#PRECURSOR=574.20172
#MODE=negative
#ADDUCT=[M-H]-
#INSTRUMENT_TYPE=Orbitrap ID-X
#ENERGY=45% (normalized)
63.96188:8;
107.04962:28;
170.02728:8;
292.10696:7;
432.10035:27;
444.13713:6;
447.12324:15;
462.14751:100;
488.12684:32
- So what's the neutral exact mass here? 575.2090
- Molecular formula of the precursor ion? C31H32N3O6S-
- Major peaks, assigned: 444.13713 C25H22N3O3S-; 170.02728 C7H8NO2S-; 107.04962 C7H7O-; 63.96188 O2S-
- Which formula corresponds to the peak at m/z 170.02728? C7H8NO2S-
- The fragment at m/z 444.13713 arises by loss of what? C6H10O3
- What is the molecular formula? C31H33N3O6S
- Rings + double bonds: 17
- What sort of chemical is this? Benzenoids > Benzene and substituted derivatives > Benzenesulfonamides
- Present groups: amide; methoxy; sulfonamide; carbamate; benzene ring; indole
- Top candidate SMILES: COc1cc(C(=O)NS(=O)(=O)c2ccccc2C)ccc1Cc1cn(C)c2ccc(NC(=O)OC3CCCC3)cc12
- Which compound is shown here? zafirlukast
